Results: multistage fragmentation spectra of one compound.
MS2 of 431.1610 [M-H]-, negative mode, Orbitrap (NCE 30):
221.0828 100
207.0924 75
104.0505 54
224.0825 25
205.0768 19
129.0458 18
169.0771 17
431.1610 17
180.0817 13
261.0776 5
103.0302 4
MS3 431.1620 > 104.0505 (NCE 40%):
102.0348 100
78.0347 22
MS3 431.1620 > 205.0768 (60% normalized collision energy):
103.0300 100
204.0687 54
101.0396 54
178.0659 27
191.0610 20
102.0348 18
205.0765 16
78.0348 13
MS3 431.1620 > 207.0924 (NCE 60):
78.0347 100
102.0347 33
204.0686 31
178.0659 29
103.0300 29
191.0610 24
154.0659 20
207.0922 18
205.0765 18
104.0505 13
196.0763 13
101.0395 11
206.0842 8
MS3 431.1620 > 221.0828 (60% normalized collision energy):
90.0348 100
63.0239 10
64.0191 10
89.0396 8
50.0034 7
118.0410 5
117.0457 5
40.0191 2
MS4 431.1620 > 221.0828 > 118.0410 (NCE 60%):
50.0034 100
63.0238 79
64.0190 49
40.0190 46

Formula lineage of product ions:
C26H19N6O- -(C13H10N2O)-> C13H9N4-
Q: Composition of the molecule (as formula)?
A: C26H20N6O
Q: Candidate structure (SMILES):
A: O=C(Cn1nnc(-c2ccncc2)c1-c1ccccc1)Nc1ccc(-c2ccccc2)cn1
Q: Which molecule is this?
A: IWP-O1
